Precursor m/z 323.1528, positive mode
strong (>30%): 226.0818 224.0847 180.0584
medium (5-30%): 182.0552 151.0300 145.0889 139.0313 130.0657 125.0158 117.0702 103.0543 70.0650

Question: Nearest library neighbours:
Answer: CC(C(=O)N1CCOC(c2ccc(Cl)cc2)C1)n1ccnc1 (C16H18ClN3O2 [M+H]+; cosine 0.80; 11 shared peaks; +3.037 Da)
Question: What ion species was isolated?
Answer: [M+H]+
Question: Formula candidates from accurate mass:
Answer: C17H23ClN2O2 (+2.2 ppm), C9H21F3N4O5 (-2.7 ppm), C23H18N2 (-4.6 ppm), C12H20F6N2O (-7.6 ppm); 39 CHNOPSFCl formulas within 10 ppm
Question: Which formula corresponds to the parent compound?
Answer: C17H23ClN2O2
Question: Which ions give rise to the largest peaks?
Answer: 224.0847 C12H15ClNO+, 180.0584 C10H11ClN+, 151.0300 C9H8Cl+, 145.0889 C10H11N+, 139.0313 C8H8Cl+, 130.0657 C9H8N+, 125.0158 C7H6Cl+, 70.0650 C4H8N+
Question: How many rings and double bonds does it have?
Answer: 7
Question: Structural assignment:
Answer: CC(C(=O)N1CCCC1)N1CCOC(c2ccc(Cl)cc2)C1
Question: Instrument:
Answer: Bruker timsTOF Pro 2
Question: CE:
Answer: 40 eV
Question: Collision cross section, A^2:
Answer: 180.4
